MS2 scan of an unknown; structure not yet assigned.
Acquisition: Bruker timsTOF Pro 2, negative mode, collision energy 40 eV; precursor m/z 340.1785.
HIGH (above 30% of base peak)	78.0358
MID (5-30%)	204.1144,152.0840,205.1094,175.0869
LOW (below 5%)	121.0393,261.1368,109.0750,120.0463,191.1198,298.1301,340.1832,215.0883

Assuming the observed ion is [M-H]-, M is 340.1785 + 1.0073 = 341.1858 Da.
Formula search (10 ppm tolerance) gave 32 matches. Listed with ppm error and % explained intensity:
C9H25FN9O2P +1.4 ppm, 99%
C18H23N5O2 +1.8 ppm, 99%
C16H28N3O3P -3.1 ppm, 99%
C15H27N5O2S -8.1 ppm, 99%
Both C18H23N5O2 and C16H28N3O3P account for the product ions equally. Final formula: C18H23N5O2 (+1.8 ppm, RDBE 10).
So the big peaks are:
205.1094 C10H13N4O-, loss of C8H9NO
204.1144 C11H14N3O-, loss of C7H8N2O
175.0869 C10H11N2O-, loss of C8H11N3O
152.0840 C7H10N3O-, loss of C11H12N2O
78.0358 C5H4N-, loss of C13H18N4O2
Bond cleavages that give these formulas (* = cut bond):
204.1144 *N1CCC(NC(=O)c2cccnc2)CC1
152.0840 *N(*)C(=O)c1cnn(C(C)C)c1
78.0358 *c1cccnc1
Our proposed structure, CC(C)n1cc(C(=O)N2CCC(NC(=O)c3cccnc3)CC2)cn1, matches the formula C18H23N5O2.
